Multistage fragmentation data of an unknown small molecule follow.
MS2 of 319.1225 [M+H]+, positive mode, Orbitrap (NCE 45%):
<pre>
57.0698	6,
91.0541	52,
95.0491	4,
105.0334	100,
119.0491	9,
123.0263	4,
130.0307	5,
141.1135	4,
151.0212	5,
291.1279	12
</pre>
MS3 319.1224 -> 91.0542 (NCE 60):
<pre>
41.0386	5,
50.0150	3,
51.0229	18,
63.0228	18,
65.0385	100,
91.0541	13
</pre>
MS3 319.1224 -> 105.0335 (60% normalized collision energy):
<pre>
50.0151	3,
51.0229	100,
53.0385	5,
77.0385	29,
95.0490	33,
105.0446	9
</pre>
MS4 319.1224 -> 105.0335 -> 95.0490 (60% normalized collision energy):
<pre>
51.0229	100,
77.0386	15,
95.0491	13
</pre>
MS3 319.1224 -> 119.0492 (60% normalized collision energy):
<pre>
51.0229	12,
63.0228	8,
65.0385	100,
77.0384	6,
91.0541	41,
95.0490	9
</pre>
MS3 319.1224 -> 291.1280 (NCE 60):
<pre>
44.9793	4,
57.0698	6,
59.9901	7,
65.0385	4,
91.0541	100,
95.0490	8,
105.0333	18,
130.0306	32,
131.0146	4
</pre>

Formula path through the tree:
C15H19N4O2S+ -(C8H12N4O2S)-> C7H7+
C15H19N4O2S+ -(C8H14N4OS)-> C7H5O+
C15H19N4O2S+ -(C7H12N4OS)-> C8H7O+
C15H19N4O2S+ -(CO)-> C14H19N4OS+
What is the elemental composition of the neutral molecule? C15H18N4O2S. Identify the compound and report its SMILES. CC(C)(C)c1nnc(SCC(=O)c2ccccc2)n(N)c1=O.
